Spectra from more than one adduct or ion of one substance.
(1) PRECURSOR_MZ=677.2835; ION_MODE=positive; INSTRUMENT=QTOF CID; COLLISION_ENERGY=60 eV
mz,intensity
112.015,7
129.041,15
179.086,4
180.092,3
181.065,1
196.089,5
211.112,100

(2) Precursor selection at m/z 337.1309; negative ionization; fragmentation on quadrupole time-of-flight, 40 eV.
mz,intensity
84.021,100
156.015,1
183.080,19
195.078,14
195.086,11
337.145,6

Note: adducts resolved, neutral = 338.1381 from 677.2835 as [2M+H]+; 338.1382 from 337.1309 as [M-H]-.
{"formula": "C18H18N4O3", "fragments": "from the [2M+H]+ precursor, 211.112 C15H15O+; 179.086 C14H11+; 129.041 C3H5N4O2+; 112.015 C3H2N3O2+", "smiles": "COc1ccccc1-c1ccc(C(C)NC(=O)c2nc(=O)[nH][nH]2)cc1"}
